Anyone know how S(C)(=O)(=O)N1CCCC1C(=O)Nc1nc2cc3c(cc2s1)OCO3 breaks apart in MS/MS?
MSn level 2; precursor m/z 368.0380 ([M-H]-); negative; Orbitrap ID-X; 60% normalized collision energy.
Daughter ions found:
41.998:100
165.012:85
193.007:48
190.991:27
190.020:25
262.065:23
138.001:20
191.028:19
150.001:18
290.060:17
164.004:15
138.067:13
78.985:13
219.023:12
148.994:10
63.962:10
261.057:9
177.996:9
162.997:6
217.043:6
